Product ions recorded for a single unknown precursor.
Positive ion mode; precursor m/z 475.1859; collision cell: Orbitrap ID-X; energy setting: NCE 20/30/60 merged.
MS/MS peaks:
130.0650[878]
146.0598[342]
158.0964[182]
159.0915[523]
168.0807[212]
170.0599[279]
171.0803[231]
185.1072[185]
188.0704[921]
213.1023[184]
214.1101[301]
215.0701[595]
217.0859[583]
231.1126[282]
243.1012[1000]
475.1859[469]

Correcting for [M+H]+, the parent compound comes out at 475.1859 - 1.0073 = 474.1786 Da.
At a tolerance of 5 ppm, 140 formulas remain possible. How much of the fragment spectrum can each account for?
C17H24F2N8O6 -0.1 ppm, 100%
C19H30N4O8S +0.4 ppm, 100%
C27H26N2O6 -1.0 ppm, 100%
Tied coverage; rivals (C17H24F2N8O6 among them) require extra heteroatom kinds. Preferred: C27H26N2O6, -1.0 ppm, RDBE 16.
Top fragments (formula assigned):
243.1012 C15H15O3+, loss of C12H12N2O3
231.1126 C13H15N2O2+, loss of C14H12O4
217.0859 C13H13O3+, loss of C14H14N2O3
215.0701 C13H11O3+, loss of C14H16N2O3
214.1101 C13H14N2O+, loss of C14H13O5
188.0704 C11H10NO2+, loss of C16H17NO4
170.0599 C11H8NO+, loss of C16H19NO5
159.0915 C10H11N2+, loss of C17H16O6; tryptophan immonium
130.0650 C9H8N+, loss of C18H19NO6; indolylmethyl (quinolinium)
Cleaved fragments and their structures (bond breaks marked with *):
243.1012 *C(C)Oc1cc(C)cc2oc(=O)c3c(c12)CCC3
231.1126 *OC(C)C(=O)NC(*)Cc1c[nH]c2ccccc12
217.0859 *Oc1cc(C)cc2oc(=O)c3c(c12)CCC3
215.0701 *Oc1cc(C)cc2oc(=O)c3c(c12)CCC3
Which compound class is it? Organic acids and derivatives / Carboxylic acids and derivatives
Spectrum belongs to EiM07-17202 (C27H26N2O6); structure given as Cc1cc(OC(C)C(=O)NC(Cc2c[nH]c3ccccc23)C(=O)O)c2c3c(c(=O)oc2c1)CCC3.
